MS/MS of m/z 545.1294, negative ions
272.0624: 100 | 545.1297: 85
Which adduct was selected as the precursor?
[2M-H]-
Which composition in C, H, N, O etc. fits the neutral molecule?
C12H11N5OS
Instrument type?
Bruker timsTOF Pro 2
CE:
20 eV
Collision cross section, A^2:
236.4
